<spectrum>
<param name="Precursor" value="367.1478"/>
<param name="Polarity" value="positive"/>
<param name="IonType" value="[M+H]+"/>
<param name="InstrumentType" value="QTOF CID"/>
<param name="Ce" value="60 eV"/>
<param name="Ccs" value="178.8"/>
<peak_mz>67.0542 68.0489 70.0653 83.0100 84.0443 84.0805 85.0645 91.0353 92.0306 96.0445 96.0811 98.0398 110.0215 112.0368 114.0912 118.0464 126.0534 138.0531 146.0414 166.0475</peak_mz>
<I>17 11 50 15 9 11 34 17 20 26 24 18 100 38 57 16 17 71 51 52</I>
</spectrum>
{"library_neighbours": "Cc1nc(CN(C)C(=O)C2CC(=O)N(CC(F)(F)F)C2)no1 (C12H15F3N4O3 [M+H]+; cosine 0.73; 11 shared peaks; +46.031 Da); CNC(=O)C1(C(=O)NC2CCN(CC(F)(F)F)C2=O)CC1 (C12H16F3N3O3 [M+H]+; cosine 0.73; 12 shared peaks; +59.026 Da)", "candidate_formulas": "C12H24FN6O2PS (+0.6 ppm), C15H21F3N2O5 (+0.7 ppm), C12H22F4N2O6 (-2.4 ppm), C18H26ClF3S (+2.6 ppm); 95 CHNOPSFCl formulas within 10 ppm", "formula": "C15H21F3N2O5", "rdbe": "5", "smiles": "O=C(O)CCN(CC1CCCO1)C(=O)C1CC(=O)N(CC(F)(F)F)C1", "name": "3-{1-[5-oxo-1-(2,2,2-trifluoroethyl)pyrrolidin-3-yl]-N-[(oxolan-2-yl)methyl]formamido}propanoic acid"}
